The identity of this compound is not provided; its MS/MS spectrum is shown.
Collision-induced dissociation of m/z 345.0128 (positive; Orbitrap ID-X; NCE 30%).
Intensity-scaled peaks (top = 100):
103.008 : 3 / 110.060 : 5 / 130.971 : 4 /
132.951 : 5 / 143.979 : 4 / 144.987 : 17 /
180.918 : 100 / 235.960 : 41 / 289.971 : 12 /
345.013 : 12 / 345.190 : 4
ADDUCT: [M+H]+
NEUTRAL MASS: 344.0056
PRECURSOR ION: C13H14ClN2O3S2+
FRAGMENTS: 235.960 C7H7ClNO2S2+; 180.918 C4H2ClO2S2+; 110.060 C6H8NO+
FORMULA: C13H13ClN2O3S2
RDBE: 8
GROUPS: sulfonamide, pyridine, thiophene, aryl chloride
SMILES: Cc1cc(OC2CN(S(=O)(=O)c3ccc(Cl)s3)C2)ccn1
